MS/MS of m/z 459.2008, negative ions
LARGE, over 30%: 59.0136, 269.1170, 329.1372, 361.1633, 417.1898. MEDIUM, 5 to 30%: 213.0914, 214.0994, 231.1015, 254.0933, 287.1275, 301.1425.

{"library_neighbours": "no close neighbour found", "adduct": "[M-H]-", "candidate_formulas": "C14H34ClN8O5P (+0.5 ppm), C17H27F3N10S (-2.7 ppm), C25H32O8 (-3.6 ppm); 96 CHNOPSFCl formulas within 5 ppm", "formula": "C25H32O8", "neutral_losses": "C2H2O (ketene) to 417.1898", "diagnostic_ions": "59.0136 = acetate or sugar cross-ring ion", "class": "Diterpenoids", "groups": "ester; ketone; phenol; methoxy; benzene ring", "smiles": "COC(=O)C1(C)CCC(OC(C)=O)C2(C)c3c(O)cc(C(C)C)cc3C(=O)C(OC(C)=O)C12", "instrument": "Orbitrap ID-X, MSn scans merged into one pseudo-MS2", "collision_energy": "merged NCE 20/30/40/60"}
